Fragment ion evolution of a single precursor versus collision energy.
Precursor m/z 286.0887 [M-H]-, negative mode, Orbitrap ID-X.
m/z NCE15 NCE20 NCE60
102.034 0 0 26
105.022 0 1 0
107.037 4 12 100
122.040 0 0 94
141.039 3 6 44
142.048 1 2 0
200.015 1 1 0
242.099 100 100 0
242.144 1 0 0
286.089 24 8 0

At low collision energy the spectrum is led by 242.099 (C12H14F2NO2-); at high energy, 107.037 (C6H5NO-) takes over.
1. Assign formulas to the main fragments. 242.099 C12H14F2NO2-, 141.039 C7H5F2N-, 122.040 C7H5FN-, 107.037 C6H5NO-, 102.034 C7H4N-
2. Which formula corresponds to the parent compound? C13H15F2NO4
3. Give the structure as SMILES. CC(C)(C)OC(=O)Nc1ccc(C(F)(F)C(=O)O)cc1
4. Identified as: 2-(4-((tert-Butoxycarbonyl)amino)phenyl)-2,2-difluoroacetic acid
